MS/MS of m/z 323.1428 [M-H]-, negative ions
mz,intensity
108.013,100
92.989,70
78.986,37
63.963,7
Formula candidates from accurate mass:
C15H26ClFO4 (-0.9 ppm), C13H22F2N2O5 (+1.2 ppm), C16H24N2O3S (-2.1 ppm), C16H21F5O (-3.6 ppm), C13H22F6O2 (-7.2 ppm); 41 CHNOPSFCl formulas within 10 ppm
Determine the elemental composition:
C16H24N2O3S
Top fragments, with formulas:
108.013 C2H6NO2S-; 92.989 CH3NO2S-; 78.986 CH3O2S-; 63.963 O2S-
SMILES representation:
CNS(=O)(=O)CC(=O)NCC1(c2ccc(C)c(C)c2)CCC1
Which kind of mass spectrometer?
Bruker timsTOF Pro 2
Which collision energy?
40 eV
CCS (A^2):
176.3
